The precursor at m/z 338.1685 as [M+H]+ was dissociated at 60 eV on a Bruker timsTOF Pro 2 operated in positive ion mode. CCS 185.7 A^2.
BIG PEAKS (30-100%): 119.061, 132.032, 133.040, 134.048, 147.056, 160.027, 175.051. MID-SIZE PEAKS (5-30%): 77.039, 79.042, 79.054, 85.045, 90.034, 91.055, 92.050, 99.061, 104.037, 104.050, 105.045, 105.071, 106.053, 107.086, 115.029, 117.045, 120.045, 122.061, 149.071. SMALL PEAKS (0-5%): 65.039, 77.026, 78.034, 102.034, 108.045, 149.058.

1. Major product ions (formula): 175.051 C9H7N2O2+; 160.027 C8H4N2O2+; 134.048 C7H6N2O+; 133.040 C7H5N2O+; 132.032 C7H4N2O+; 105.045 C6H5N2+; 104.037 C6H4N2+; 79.054 C6H7+
2. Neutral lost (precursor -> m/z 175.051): C8H15F2N
3. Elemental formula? C17H21F2N3O2
4. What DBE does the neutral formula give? 8
5. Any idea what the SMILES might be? COc1cccc2c(C(=O)NCCC3CCC(F)(F)CC3)cnn12
6. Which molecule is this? N-[2-(4,4-difluorocyclohexyl)ethyl]-7-methoxypyrazolo[1,5-a]pyridine-3-carboxamide
